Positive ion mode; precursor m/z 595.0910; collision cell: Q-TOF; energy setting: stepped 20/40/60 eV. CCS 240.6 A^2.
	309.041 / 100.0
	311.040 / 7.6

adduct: [2M+Na]+
formula: C12H14O6S
